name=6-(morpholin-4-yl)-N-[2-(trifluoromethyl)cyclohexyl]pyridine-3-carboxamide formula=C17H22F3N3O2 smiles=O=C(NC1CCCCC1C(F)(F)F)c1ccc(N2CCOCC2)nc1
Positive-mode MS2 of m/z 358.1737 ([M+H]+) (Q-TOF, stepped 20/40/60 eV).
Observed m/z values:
358.174; 100 C17H23F3N3O2+
314.148; 26 C15H19F3N3O+
164.083; 14
147.056; 8 C8H7N2O+
119.061; 7 C7H7N2+
149.071; 4 C8H9N2O+
78.034; 4 C5H4N+
121.076; 3 C7H9N2+
120.045; 3 C7H6NO+
208.108; 3 C10H14N3O2+
121.041; 2
